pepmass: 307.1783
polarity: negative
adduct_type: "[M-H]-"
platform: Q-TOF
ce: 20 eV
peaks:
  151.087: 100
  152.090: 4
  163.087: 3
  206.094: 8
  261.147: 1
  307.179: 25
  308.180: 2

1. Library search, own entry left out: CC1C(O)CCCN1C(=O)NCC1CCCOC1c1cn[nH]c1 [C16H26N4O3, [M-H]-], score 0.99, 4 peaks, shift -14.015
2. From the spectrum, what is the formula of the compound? C15H24N4O3
3. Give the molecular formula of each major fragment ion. 206.094 C10H12N3O2-, 151.087 C8H11N2O-
4. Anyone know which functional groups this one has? alcohol; urea; pyrrolidine; pyrazole
5. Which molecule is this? (2R)-2-(hydroxymethyl)-N-{[(2RS,3SR)-2-(1H-pyrazol-4-yl)oxan-3-yl]methyl}pyrrolidine-1-carboxamide
6. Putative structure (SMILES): O=C(NCC1CCCOC1c1cn[nH]c1)N1CCCC1CO
